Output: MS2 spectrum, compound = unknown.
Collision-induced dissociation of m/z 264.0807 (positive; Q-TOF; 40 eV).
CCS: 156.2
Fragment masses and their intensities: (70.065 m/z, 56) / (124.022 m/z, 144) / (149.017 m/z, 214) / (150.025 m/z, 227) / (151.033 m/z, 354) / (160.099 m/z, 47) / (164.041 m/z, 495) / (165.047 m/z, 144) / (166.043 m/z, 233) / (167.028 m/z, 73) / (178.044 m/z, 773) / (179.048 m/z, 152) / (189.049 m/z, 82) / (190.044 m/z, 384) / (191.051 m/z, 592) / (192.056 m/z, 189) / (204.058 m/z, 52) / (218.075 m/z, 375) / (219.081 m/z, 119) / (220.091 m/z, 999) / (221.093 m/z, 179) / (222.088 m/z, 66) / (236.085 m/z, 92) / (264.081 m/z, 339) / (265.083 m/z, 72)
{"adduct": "[M+H]+", "formula": "C12H13N3O2S", "smiles": "Cc1cc2c(N3CCCC3C(=O)O)ncnc2s1"}
